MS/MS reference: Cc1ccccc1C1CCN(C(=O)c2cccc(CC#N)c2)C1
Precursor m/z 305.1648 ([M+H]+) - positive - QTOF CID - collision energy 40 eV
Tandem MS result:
No.        ProductMz  abundance  Ion
-------------------------------------------
1          89.0393    5          C7H5+
2          105.0703   10         C8H9+
3          115.0550   2          C9H7+
4          116.0505   36         C8H6N+
5          117.0704   6          C9H9+
6          130.0784   8          C10H10+
7          143.0867   2          C11H11+
8          144.0450   100        C9H6NO+
9          145.1018   8          C11H13+
Ion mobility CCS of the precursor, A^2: 178.1
